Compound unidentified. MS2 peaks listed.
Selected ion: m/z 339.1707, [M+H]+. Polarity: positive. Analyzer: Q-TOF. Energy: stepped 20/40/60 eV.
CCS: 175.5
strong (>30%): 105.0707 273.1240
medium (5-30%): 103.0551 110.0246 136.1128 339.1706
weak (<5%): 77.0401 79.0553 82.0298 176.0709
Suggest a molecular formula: C20H22N2O3. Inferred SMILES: CN(CCc1ccccc1)C(=O)CN1C(=O)C2C3C=CC(C3)C2C1=O. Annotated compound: 2-{3,5-dioxo-4-azatricyclo[5.2.1.0,2,6]dec-8-en-4-yl}-N-methyl-N-(2-phenylethyl)acetamide.
